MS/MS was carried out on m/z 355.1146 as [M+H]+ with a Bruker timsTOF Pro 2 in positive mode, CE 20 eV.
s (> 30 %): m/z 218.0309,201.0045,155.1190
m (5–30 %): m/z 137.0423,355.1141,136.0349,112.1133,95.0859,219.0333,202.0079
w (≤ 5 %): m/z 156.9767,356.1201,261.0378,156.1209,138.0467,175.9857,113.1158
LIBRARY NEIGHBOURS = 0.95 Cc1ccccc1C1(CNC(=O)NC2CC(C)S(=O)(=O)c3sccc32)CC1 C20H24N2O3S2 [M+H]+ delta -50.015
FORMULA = C16H22N2O3S2
PRECURSOR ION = C16H23N2O3S2+
FRAGMENTS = 218.0309 C8H12NO2S2+, 201.0045 C8H9O2S2+, 155.1190 C8H15N2O+
SMILES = CC1CC(NC(=O)NCC2=CCCCC2)c2ccsc2S1(=O)=O
